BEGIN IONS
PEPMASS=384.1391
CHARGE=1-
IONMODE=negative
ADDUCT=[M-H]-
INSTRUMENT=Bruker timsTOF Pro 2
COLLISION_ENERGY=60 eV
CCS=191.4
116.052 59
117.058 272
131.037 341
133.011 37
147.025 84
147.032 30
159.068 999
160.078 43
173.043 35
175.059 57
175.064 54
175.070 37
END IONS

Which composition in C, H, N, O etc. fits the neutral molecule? C20H23N3O3S. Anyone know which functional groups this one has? lactam; aniline nitrogen; sulfonamide; benzene ring; pyrrolidine. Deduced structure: O=C1CCCc2cc(S(=O)(=O)N3CCC(Nc4ccccc4)C3)ccc2N1. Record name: 7-{[3-(phenylamino)pyrrolidin-1-yl]sulfonyl}-2,3,4,5-tetrahydro-1H-1-benzazepin-2-one.
